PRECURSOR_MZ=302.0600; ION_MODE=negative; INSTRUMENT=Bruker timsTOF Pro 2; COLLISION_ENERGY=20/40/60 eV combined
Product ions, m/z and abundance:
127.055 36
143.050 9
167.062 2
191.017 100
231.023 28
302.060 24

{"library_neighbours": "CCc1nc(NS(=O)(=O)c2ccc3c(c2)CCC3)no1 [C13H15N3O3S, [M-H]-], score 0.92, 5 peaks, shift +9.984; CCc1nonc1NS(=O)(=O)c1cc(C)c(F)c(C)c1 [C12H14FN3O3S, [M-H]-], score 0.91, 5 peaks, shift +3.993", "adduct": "[M-H]-", "formula": "C14H13N3O3S", "groups": "sulfonamide, benzene ring", "smiles": "CCc1nc(NS(=O)(=O)c2ccc3ccccc3c2)no1"}
